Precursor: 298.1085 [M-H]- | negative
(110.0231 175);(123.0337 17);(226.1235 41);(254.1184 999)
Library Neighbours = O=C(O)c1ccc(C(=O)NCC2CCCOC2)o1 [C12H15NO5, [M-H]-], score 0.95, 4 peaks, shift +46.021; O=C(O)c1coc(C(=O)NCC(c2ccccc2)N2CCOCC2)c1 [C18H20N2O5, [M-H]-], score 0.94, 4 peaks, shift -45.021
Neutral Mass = 299.1158
Candidate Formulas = C17H17NO4 (+0.1 ppm), C10H17N7O2S (-2.2 ppm), C12H18ClN5O2 (+2.9 ppm), C10H14FN7O3 (+5.2 ppm), C10H22FN3O2S2 (+6.8 ppm); 33 CHNOPSFCl formulas within 10 ppm
Formula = C17H17NO4
Smiles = O=C(c1ccc(C(=O)O)o1)N1CCCC1Cc1ccccc1
Name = 5-(2-benzylpyrrolidine-1-carbonyl)furan-2-carboxylic acid
Instrument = Bruker timsTOF Pro 2
Collision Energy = 20 eV
Ccs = 241.0
